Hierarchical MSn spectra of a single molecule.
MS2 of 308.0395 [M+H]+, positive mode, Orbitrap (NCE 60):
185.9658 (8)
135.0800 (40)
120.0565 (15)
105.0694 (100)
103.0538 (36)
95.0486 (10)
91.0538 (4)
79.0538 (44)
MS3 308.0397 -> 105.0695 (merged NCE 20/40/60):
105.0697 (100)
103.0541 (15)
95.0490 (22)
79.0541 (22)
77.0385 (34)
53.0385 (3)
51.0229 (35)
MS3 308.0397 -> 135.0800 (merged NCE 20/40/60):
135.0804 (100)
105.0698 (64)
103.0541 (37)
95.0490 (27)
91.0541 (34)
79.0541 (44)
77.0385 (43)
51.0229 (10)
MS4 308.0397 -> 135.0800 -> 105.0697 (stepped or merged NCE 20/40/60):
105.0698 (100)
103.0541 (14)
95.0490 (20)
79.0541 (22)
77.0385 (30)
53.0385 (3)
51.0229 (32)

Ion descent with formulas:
C13H15BrN3O+ -(C5H6BrN3O)-> C8H9+
C13H15BrN3O+ -(C4H4BrN3)-> C9H11O+ -(CH2O)-> C8H9+
formula: C13H14BrN3O
smiles: COc1cccc(CCNc2ncc(Br)cn2)c1
name: 5-bromo-N-[2-(3-methoxyphenyl)ethyl]pyrimidin-2-amine
